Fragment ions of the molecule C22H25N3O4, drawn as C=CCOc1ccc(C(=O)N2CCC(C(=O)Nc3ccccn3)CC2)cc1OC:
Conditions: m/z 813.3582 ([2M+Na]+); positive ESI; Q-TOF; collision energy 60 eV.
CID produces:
(418.175,100)
(228.116,4)
(131.047,3)
(191.069,3)
